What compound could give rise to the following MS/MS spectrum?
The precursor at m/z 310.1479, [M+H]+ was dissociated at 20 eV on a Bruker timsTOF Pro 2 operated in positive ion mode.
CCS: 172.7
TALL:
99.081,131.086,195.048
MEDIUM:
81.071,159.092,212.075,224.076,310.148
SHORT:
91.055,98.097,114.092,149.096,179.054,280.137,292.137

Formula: C16H23NO3S
Smiles: c1c(S(=O)(=O)NCC2CCOCC2)ccc2c1CCCC2
Name: N-[(oxan-4-yl)methyl]-5,6,7,8-tetrahydronaphthalene-2-sulfonamide
